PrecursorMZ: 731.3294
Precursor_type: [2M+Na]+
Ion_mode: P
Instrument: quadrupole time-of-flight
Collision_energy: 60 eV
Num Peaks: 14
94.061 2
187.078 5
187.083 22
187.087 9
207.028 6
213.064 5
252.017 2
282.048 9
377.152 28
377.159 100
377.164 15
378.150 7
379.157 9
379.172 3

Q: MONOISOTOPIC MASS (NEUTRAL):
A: 354.1692
Q: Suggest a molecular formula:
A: C19H22N4O3
Q: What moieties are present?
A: amide, urea, benzene ring
Q: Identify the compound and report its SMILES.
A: CNC(=O)c1ccc(CNC(=O)NCc2ccc(C(=O)NC)cc2)cc1
